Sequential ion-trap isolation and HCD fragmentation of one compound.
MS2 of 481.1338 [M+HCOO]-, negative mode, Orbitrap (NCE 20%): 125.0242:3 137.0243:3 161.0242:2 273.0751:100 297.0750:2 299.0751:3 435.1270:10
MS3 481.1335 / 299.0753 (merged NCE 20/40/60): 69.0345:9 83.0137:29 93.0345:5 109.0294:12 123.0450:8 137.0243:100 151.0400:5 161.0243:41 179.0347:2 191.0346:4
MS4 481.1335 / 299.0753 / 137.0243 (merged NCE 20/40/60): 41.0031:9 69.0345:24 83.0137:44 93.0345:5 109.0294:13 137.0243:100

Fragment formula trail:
C22H25O12-, minus C9H10O4 gives C13H15O8-, minus C6H10O5 gives C7H5O3-
Formula: C21H24O10
Np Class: Shikimates and Phenylpropanoids > Flavonoids > Flavan-3-ols
Smiles: OCC1OC(Oc2cc(O)c3c(c2)OC(c2ccc(O)cc2)C(O)C3)C(O)C(O)C1O
